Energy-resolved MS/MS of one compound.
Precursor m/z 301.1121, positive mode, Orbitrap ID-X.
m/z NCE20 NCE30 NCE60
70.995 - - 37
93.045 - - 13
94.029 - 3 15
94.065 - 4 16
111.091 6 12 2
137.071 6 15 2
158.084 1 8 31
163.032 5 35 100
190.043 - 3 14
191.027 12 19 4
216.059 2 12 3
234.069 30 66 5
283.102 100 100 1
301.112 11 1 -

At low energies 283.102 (C15H15N4S+) dominates the spectrum; 163.032 (C8H7N2S+) does so at high energies.
adduct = [M+H]+
fragments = 283.102 C15H15N4S+; 234.069 C11H12N3OS+; 216.059 C11H10N3S+; 191.027 C9H7N2OS+; 190.043 C9H8N3S+; 163.032 C8H7N2S+; 137.071 C7H9N2O+; 111.091 C6H11N2+
formula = C15H16N4OS
smiles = O=C(Cc1csc(-n2cccc2)n1)NCCn1cccc1
